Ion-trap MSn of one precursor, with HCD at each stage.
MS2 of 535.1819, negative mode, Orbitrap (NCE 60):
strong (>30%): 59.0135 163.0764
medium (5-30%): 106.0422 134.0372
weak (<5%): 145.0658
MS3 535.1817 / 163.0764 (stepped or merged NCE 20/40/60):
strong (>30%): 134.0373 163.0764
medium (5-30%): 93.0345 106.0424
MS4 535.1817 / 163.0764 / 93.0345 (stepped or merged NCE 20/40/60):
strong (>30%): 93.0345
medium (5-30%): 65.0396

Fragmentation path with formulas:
C26H31O12-, minus C16H20O10 gives C10H11O2-, minus C4H6O gives C6H5O-
So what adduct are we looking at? [M-H]-. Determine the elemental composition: C26H32O12. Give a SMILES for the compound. CC(=O)OC(C)C(O)(Cc1ccc(O)cc1)C(=O)OCc1ccc(OC2OC(CO)C(O)C(O)C2O)cc1.
